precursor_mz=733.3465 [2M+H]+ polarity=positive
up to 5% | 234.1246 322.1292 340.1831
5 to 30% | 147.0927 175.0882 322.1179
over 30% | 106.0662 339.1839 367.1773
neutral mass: 366.1692
formula: C20H22N4O3
fragments: 367.1773 C20H23N4O3+, 175.0882 C10H11N2O+, 106.0662 C7H8N+
smiles: CN(C)C(=O)c1cccc(NC(=O)CN2CC(=O)Nc3ccccc3C2)c1
instrument: Bruker timsTOF Pro 2
collision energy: 40 eV
ccs: 263.4
